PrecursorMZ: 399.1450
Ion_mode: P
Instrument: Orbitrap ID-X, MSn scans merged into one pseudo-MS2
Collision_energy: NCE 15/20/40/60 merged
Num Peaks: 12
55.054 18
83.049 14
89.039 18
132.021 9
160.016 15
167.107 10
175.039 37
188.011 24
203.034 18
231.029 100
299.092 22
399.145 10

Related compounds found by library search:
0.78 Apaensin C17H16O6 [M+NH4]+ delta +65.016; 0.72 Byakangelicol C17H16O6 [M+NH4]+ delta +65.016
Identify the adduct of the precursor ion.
[M+H-H2O]+
Formulas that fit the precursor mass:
C19H24F3N2O3P (+1.5 ppm), C18H29ClN4OS2 (+2.8 ppm), C22H24O8 (+2.8 ppm), C18H28F4O2S2 (+3.9 ppm); 90 CHNOPSFCl formulas within 5 ppm
Elemental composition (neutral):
C22H24O8
Give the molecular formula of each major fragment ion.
231.029 C12H7O5+; 188.011 C10H4O4+; 175.039 C10H7O3+
Can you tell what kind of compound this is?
Phenylpropanoids and polyketides > Coumarins and derivatives > Furanocoumarins
Name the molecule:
[3-Hydroxy-1-(4-methoxy-7-oxofuro[3,2-g]chromen-9-yl)oxy-3-methylbutan-2-yl] (E)-2-methylbut-2-enoate
Deduced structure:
CC=C(C)C(=O)OC(COc1c2occc2c(OC)c2ccc(=O)oc12)C(C)(C)O
